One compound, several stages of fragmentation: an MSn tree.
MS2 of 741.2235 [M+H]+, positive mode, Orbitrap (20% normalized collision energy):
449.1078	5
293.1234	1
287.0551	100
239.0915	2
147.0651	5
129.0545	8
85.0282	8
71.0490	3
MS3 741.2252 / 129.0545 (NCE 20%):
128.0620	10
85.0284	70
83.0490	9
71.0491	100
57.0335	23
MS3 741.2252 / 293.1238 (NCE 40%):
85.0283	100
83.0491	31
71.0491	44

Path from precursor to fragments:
C33H41O19+, minus C27H32O16 gives C6H9O3+
C33H41O19+, minus C21H20O11 gives C12H21O8+
1. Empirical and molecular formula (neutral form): C33H40O19
2. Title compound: Clitorin
3. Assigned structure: CC1OC(OCC2OC(Oc3c(-c4ccc(O)cc4)oc4cc(O)cc(O)c4c3=O)C(OC3OC(C)C(O)C(O)C3O)C(O)C2O)C(O)C(O)C1O
